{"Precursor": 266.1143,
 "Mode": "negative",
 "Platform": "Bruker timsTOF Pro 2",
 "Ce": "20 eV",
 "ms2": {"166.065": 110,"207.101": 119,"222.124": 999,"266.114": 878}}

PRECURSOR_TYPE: [M-H]-. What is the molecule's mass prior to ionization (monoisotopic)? 267.1219. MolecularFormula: C12H17N3O4. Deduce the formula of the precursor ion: C12H16N3O4-. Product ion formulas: 222.124 C11H16N3O2-. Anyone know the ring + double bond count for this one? 6. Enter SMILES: C1CC(C(=O)O)CN(C(=O)c2cc(OC)n(C)n2)C1.
